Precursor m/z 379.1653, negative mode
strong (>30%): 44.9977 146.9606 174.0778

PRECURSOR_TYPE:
[M+Cl]-
Formula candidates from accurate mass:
C17H24N6O2 (-0.5 ppm), C9H26ClFN10O (-1.3 ppm), C12H27F3N6S (-3.2 ppm); 16 CHNOPSFCl formulas within 5 ppm
Based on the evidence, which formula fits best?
C17H24N6O2
Loss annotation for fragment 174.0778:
C9H16ClNO2
What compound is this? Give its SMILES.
COCCC1(NC(=O)NCc2nc(-c3ccccn3)n[nH]2)CCCC1
Which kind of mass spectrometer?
Orbitrap ID-X
Collision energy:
NCE 60%
